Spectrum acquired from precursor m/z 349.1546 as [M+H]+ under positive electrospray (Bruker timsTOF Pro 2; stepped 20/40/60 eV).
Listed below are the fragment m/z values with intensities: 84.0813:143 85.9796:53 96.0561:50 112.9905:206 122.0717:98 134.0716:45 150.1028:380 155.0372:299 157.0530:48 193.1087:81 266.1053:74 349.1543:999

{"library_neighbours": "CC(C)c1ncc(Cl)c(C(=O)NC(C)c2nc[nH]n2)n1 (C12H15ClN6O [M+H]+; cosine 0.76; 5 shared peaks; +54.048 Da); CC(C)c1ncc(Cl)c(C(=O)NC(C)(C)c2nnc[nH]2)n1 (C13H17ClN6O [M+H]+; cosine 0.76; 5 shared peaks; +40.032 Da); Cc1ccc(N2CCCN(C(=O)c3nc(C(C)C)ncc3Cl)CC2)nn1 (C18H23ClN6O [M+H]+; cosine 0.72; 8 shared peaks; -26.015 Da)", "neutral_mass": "348.1465", "formula": "C16H21ClN6O", "fragments": "155.0372 C7H8ClN2+, 150.1028 C8H12N3+, 112.9905 C4H2ClN2+", "groups": "amide; piperidine; pyrimidine; aryl chloride", "smiles": "Cc1nc(C2CCCCN2C(=O)c2nc(C(C)C)ncc2Cl)n[nH]1"}
